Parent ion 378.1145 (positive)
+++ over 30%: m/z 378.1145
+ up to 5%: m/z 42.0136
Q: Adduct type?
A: [M+H]+
Q: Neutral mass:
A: 377.1077
Q: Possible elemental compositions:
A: C17H20ClN5OS (-1.3 ppm), C13H23Cl2F2N3O3 (-3.3 ppm), C13H26F2NO3PS2 (+3.3 ppm), C12H14F3N7O4 (+3.4 ppm), C14H27Cl2FNO3P (-4.6 ppm); 59 CHNOPSFCl formulas within 5 ppm
Q: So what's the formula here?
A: C17H20ClN5OS
Q: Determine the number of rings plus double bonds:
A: 10
Q: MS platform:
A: Orbitrap ID-X
Q: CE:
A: NCE 20%
